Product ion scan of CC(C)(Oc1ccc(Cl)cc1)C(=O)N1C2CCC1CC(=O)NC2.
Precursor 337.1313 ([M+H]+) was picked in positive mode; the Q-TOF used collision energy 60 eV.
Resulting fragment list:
HIGH (above 30% of base peak) at m/z 79.0557 [C6H7+] / 82.0658 [C5H8N+].
MID (5-30%) at m/z 72.0812 [C4H10N+] / 77.0390 [C6H5+] / 81.0693 [C6H9+] / 95.0755 [C6H9N+] / 109.0749 [C6H9N2+] / 123.0915 [C7H11N2+] / 125.0728 [C6H9N2O+] / 139.1221 [C8H15N2+] / 166.0656.
